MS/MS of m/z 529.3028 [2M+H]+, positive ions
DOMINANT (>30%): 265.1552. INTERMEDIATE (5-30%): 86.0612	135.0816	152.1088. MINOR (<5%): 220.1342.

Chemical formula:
C14H20N2O3
RDBE:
6
In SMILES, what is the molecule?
CCOc1cccc(CNC(=O)C2CC(O)CN2)c1
Can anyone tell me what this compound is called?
N-[(3-ethoxyphenyl)methyl]-4-hydroxypyrrolidine-2-carboxamide
Instrument:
Bruker timsTOF Pro 2
CE:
20/40/60 eV combined
Collision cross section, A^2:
216.5
